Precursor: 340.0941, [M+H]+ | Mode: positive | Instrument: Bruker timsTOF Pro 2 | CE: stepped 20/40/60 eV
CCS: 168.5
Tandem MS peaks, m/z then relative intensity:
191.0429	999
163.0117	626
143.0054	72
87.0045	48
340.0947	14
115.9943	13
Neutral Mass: 339.0864
Precursor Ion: C12H17F3N3O3S+
Fragments: 191.0429 C7H6F3N2O+, 163.0117 C5H2F3N2O+, 143.0054 C5HF2N2O+
Formula: C12H16F3N3O3S
Rdbe: 5
Groups: amide; pyrazole; trifluoromethyl
Smiles: CCn1cc(C(=O)N(C)C2CCS(=O)(=O)C2)c(C(F)(F)F)n1
